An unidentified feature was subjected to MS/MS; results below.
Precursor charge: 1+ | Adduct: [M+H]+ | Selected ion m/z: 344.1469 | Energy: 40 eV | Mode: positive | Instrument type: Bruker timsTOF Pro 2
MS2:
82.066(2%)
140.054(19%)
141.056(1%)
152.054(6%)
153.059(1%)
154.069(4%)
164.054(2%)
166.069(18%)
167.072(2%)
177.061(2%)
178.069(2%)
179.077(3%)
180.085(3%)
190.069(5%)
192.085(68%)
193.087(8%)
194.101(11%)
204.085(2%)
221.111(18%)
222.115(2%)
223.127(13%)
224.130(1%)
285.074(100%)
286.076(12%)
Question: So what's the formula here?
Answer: C15H25N3O2S2
Question: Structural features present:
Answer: sulfonamide, piperidine, thiazole
Question: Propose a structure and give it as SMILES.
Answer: CC(C)NS(=O)(=O)N1CCCC(c2nc3c(s2)CCCC3)C1
